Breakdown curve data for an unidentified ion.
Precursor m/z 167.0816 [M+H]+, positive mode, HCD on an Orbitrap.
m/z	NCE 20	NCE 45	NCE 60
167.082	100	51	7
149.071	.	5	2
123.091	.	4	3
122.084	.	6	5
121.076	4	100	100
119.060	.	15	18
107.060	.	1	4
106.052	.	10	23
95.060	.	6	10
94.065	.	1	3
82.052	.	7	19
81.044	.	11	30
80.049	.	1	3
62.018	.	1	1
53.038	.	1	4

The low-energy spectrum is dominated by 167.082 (C8H11N2O2+), the high-energy spectrum by 121.076 (C7H9N2+).
Provide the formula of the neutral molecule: C8H10N2O2
Q: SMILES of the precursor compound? c1cnc2n1CCC(C(=O)O)C2
